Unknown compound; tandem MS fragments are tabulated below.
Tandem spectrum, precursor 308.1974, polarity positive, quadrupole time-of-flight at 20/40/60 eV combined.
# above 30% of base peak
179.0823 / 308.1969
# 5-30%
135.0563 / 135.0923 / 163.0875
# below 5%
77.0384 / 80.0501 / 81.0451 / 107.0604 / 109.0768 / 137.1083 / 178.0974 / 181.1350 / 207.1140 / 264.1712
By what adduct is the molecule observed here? [M+H]+
Write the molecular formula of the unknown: C16H25N3O3
Give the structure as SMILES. CCn1nc2c(c1C(=O)NCC1CC(O)C1)CC(C)OC2C
